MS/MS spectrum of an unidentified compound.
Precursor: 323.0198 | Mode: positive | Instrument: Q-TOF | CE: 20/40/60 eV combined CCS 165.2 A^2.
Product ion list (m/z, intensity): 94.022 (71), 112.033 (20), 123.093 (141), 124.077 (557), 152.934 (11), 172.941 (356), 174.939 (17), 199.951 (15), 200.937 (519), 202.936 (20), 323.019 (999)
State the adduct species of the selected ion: [M+H]+
Q: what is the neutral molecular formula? C14H12BrFN2O
SMILES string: c1(Br)ccc(F)cc1C(=O)Nc1cc(C)nc(C)c1
Proper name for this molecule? 2-bromo-N-(2,6-dimethylpyridin-4-yl)-5-fluorobenzamide
